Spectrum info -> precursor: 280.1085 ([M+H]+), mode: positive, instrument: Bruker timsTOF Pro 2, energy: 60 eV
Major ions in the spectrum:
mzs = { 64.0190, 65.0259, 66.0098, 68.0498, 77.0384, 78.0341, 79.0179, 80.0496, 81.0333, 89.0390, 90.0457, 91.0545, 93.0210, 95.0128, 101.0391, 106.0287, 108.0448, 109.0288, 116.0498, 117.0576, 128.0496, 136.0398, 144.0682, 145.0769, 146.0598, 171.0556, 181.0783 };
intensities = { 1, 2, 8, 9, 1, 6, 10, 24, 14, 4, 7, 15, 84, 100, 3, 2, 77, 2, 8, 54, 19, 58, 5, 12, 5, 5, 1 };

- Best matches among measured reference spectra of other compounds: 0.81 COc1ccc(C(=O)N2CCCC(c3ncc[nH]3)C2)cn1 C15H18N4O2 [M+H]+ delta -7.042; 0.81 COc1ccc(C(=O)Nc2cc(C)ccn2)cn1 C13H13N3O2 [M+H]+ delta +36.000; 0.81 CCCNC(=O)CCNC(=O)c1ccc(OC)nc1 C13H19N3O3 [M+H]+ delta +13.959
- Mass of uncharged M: 279.1008
- Candidate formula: C16H13N3O2
- What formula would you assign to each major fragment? 136.0398 C7H6NO2+, 128.0496 C9H6N+, 108.0448 C6H6NO+, 93.0210 C5H3NO+, 80.0496 C5H6N+
- Hydrogen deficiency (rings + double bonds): 12
- Which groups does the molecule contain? amide; methoxy; benzene ring; pyridine
- 2D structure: COc1ccc(C(=O)Nc2cncc3ccccc23)cn1
- Which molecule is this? N-(isoquinolin-4-yl)-6-methoxypyridine-3-carboxamide
